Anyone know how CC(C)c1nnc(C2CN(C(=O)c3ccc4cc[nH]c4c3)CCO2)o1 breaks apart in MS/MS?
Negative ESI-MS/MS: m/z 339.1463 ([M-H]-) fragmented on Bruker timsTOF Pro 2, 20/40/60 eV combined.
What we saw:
- 115.043=95
- 116.051=31
- 141.046=39
- 155.062=65
- 171.057=99
- 185.072=32
- 197.072=26
- 199.052=21
- 199.088=65
- 227.083=287
- 254.094=197
- 339.147=1000
CCS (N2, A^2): 179.0
